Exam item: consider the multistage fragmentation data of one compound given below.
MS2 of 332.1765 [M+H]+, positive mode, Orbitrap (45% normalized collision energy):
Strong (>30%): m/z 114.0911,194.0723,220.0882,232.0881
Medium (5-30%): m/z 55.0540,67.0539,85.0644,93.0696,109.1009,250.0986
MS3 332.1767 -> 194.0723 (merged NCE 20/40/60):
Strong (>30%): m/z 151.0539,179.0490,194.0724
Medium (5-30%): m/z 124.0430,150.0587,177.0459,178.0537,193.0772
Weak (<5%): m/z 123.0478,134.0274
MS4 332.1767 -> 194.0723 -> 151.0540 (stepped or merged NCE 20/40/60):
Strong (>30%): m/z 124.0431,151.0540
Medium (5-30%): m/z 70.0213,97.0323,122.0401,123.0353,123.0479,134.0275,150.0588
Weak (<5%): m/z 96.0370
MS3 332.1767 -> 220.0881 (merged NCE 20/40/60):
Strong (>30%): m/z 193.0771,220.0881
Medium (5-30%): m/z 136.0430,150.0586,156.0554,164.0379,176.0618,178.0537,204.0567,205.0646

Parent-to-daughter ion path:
C18H23FN3O2+ -(C9H14O)-> C9H9FN3O+ -(C2H3O)-> C7H6FN3+
C18H23FN3O2+ -(C7H12O)-> C11H11FN3O+
formula: C18H22FN3O2
smiles: n1cnc(NC2CCOC3(CCCC3)C2)c2ccc(OC)c(F)c12
name: 8-fluoro-7-methoxy-N-{6-oxaspiro[4.5]decan-9-yl}quinazolin-4-amine
